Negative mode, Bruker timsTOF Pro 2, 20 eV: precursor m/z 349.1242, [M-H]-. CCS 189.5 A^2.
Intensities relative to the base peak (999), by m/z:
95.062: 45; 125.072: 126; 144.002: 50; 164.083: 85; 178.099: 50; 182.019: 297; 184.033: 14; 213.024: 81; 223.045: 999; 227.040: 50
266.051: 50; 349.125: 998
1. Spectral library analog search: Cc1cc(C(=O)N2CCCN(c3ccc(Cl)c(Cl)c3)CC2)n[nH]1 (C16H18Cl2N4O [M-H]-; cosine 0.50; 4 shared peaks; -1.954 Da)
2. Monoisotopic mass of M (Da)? 350.1310
3. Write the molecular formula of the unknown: C17H20ClFN4O
4. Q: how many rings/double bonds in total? 9
5. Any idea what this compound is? 4-(4-chloro-3-fluorophenyl)-1-(4,5-dimethyl-1H-pyrazole-3-carbonyl)-2-methylpiperazine
6. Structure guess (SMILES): Cc1[nH]nc(C(=O)N2CCN(c3ccc(Cl)c(F)c3)CC2C)c1C
